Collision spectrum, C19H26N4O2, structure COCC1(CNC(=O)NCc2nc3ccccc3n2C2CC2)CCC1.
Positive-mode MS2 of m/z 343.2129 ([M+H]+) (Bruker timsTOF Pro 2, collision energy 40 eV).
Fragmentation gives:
large (30-100%): [171.093 [C11H11N2+] / 214.098 [C12H12N3O+]]
medium (5-30%): [156.069 [C10H8N2+] / 169.077 [C11H9N2+]]
small (0-5%): [131.062 [C8H7N2+] / 188.119 [C11H14N3+]]
CCS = 187.8
